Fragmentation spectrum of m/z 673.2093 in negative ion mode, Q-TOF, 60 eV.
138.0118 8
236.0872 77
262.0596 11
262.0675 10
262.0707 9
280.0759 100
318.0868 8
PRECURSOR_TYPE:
[2M-H]-
Which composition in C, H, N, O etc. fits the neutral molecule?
C17H20ClNO4
Major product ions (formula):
138.0118 C7H5ClN-
What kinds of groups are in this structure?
carboxylic acid, amide, alcohol, benzene ring, pyrrolidine, aryl chloride
Suggested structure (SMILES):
O=C(O)CC1(CC(=O)N2CCC(O)C2c2ccc(Cl)cc2)CC1
Any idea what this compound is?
rac-2-(1-{2-[(2R,3R)-2-(4-chlorophenyl)-3-hydroxypyrrolidin-1-yl]-2-oxoethyl}cyclopropyl)acetic acid
